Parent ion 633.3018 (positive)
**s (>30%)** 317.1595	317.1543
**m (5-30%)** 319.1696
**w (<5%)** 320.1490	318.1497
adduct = [2M+H]+
formula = C15H20N6S
fragments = 317.1543 C15H21N6S+
instrument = Bruker timsTOF Pro 2
collision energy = 20 eV
ccs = 240.0
